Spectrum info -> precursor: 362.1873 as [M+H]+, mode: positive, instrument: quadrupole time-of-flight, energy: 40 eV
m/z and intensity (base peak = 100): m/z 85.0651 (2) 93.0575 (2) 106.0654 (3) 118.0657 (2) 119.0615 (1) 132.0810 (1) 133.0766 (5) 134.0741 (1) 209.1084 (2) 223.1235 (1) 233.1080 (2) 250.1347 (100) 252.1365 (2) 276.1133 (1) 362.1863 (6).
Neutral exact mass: 361.1790. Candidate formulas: C22H23N3O2 (+2.8 ppm), C14H27N5O4S (+4.6 ppm), C14H30F2NO5P (-8.1 ppm); 57 CHNOPSFCl formulas within 10 ppm. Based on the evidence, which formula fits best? C22H23N3O2. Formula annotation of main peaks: 250.1347 C16H16N3+. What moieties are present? amide; benzene ring; pyrazole. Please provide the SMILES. Cc1ccc(-c2cc(NC(=O)C3CCOCC3)n(-c3ccccc3)n2)cc1.
